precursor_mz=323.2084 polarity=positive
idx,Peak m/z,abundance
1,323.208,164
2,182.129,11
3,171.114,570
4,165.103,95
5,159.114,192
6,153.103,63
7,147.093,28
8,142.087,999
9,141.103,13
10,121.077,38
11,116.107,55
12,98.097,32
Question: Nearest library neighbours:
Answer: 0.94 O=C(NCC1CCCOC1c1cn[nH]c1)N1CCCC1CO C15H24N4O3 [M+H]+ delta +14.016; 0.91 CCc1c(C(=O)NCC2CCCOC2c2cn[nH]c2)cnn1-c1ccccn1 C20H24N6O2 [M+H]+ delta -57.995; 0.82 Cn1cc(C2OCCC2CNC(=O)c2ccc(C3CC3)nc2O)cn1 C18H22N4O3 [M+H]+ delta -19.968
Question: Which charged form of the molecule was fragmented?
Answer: [M+H]+
Question: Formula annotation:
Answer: C16H26N4O3
Question: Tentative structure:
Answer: CC(O)C1CCCN1C(=O)NCC1CCCOC1c1cn[nH]c1
Question: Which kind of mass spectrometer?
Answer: Bruker timsTOF Pro 2
Question: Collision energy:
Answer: 20 eV
Question: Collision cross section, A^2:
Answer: 173.3
